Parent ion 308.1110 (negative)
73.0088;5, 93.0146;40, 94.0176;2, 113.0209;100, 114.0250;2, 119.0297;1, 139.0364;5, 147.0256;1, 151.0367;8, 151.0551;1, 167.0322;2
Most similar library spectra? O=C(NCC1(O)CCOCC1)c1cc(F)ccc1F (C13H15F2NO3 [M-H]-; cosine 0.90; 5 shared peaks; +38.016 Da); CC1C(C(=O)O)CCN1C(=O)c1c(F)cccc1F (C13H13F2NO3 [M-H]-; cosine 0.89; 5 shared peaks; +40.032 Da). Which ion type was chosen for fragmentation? [M-H]-. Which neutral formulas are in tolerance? C7H19F3N5O3P (+1.7 ppm), C16H17F2NO3 (+2.0 ppm), C10H19N3O8 (+3.4 ppm), C22H15NO (+9.4 ppm); 34 CHNOPSFCl formulas within 10 ppm. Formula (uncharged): C16H17F2NO3. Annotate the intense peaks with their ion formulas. 151.0367 C9H5F2-; 139.0364 C8H5F2-; 113.0209 C6H3F2-; 93.0146 C6H2F-; 73.0088 C6H-. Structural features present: amide; alcohol; benzene ring; furan; aryl fluoride. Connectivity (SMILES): Cc1ccoc1C(=O)NCC(CO)Cc1ccc(F)c(F)c1. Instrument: Bruker timsTOF Pro 2. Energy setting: 60 eV. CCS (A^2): 171.9.
